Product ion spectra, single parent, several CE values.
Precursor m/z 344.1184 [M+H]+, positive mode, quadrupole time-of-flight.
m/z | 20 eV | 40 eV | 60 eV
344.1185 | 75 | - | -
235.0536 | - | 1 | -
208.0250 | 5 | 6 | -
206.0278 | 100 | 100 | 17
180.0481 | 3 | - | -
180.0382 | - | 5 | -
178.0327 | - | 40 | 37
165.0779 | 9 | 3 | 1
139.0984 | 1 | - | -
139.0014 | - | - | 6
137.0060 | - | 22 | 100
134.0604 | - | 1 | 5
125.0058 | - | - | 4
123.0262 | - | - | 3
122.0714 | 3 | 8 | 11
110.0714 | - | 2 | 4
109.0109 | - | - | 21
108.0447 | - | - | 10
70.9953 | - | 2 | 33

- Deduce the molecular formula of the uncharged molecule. C16H17N5O2S
- In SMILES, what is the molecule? Cc1ccc(-c2nc(C)c(C(=O)NCc3nnc4n3CCC4)s2)o1
